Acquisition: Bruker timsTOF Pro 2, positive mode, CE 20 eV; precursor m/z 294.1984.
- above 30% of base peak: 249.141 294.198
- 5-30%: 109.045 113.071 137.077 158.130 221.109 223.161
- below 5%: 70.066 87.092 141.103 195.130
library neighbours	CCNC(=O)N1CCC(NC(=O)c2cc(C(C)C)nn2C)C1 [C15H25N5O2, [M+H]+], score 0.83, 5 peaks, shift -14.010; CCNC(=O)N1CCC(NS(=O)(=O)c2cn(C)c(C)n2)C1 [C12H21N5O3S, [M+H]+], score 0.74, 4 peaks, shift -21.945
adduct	[M+H]+
neutral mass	293.1903
candidate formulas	C16H24FN3O (+2.7 ppm), C14H29FNO2P (-3.0 ppm), C9H21F2N9 (+7.9 ppm); 10 CHNOPSFCl formulas within 10 ppm
formula	C16H24FN3O
smiles	CCNC(=O)N1CCC(NCC(C)c2ccc(F)cc2)C1
